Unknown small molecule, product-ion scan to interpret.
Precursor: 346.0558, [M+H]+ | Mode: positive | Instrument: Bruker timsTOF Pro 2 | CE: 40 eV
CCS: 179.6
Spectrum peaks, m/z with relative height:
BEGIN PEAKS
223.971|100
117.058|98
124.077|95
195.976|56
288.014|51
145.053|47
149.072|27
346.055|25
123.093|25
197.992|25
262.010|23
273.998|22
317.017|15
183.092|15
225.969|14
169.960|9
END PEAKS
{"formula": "C16H16BrN3O", "smiles": "Cc1cc(NC(=O)c2cc(Br)cnc2C2CC2)cc(C)n1", "name": "5-bromo-2-cyclopropyl-N-(2,6-dimethylpyridin-4-yl)pyridine-3-carboxamide"}
